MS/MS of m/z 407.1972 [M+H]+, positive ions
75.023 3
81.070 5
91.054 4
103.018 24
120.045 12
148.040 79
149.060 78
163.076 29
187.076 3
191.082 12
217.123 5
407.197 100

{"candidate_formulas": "C17H26N8O2S (0.0 ppm), C24H26N2O4 (+1.6 ppm), C25H22N6 (-1.7 ppm), C16H33F3N2O2S2 (-8.9 ppm); 116 CHNOPSFCl formulas within 10 ppm", "formula": "C24H26N2O4", "diagnostic_ions": "91.054 = benzyl/tropylium", "smiles": "CC1c2cc3c(cc2C2(CCCC2)CN1C(=O)c1ccc(C(N)=O)cc1)OCCO3", "instrument": "Bruker timsTOF Pro 2", "collision_energy": "stepped 20/40/60 eV", "ccs": "203.4"}
